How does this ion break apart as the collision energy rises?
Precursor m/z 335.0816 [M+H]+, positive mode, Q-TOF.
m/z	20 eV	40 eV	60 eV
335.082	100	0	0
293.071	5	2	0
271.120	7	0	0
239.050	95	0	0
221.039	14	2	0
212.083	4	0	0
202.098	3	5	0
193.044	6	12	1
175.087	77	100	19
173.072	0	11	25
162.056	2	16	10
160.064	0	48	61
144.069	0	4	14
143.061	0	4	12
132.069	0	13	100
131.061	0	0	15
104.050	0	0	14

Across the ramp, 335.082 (C14H15N4O4S+) is the base peak at the low end and 132.069 (C8H8N2+) at the high end.
Fragments	239.050 C10H11N2O3S+; 221.039 C10H9N2O2S+; 193.044 C9H9N2OS+; 175.087 C10H11N2O+; 173.072 C10H9N2O+; 160.064 C9H8N2O+; 144.069 C9H8N2+; 143.061 C9H7N2+
Formula	C14H14N4O4S
Smiles	COc1cccc(-n2ccnc2S(=O)(=O)Cc2noc(C)n2)c1
Name	3-({[1-(3-methoxyphenyl)-1H-imidazol-2-yl]sulfonyl}methyl)-5-methyl-1,2,4-oxadiazole
